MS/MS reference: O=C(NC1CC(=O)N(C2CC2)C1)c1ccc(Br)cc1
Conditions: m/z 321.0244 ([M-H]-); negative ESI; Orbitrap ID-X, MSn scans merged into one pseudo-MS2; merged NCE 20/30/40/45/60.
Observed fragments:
[41.9983, 100]
[78.9186, 35]
[122.0609, 3]
[197.9555, 59]
[321.0234, 88]
